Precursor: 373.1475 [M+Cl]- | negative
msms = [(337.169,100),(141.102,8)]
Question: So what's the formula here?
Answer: C16H26N4O2S
Question: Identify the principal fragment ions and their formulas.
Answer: 337.169 C16H25N4O2S-
Question: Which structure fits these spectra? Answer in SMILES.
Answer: CNC(=O)C1CCCN(C(=O)Nc2sc(C)nc2CC(C)C)C1
Question: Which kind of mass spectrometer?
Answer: Orbitrap ID-X
Question: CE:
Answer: NCE 20%
